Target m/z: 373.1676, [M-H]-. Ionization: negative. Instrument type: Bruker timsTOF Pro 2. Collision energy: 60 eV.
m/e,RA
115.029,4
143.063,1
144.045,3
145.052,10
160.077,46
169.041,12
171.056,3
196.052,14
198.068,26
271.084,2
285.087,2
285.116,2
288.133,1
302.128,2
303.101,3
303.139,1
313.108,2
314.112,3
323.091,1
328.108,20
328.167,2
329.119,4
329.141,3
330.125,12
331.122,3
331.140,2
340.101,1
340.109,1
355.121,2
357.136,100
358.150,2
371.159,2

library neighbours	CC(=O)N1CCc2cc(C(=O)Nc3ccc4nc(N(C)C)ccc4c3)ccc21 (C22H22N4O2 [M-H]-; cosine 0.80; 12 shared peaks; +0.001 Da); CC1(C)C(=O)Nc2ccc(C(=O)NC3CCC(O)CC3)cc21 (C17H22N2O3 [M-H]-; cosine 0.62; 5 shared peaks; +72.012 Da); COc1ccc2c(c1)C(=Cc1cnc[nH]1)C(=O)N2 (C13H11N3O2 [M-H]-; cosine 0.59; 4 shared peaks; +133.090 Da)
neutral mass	374.1743
formula	C22H22N4O2
precursor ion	C22H21N4O2-
fragments	357.136 C21H17N4O2-; 198.068 C11H8N3O-; 160.077 C10H10NO-
groups	amide; lactam; benzene ring; pyridine
name	N-[2-(dimethylamino)quinolin-6-yl]-1-methyl-2-oxo-1,2,3,4-tetrahydroquinoline-6-carboxamide
smiles	CN(C)c1ccc2cc(NC(=O)c3ccc4c(c3)CCC(=O)N4C)ccc2n1
